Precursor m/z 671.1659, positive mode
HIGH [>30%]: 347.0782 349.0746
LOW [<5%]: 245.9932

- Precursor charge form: [2M+Na]+
- What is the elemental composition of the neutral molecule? C15H17ClN2O4
- Instrument: Bruker timsTOF Pro 2
- Which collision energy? 40 eV
- Collision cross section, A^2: 237.2
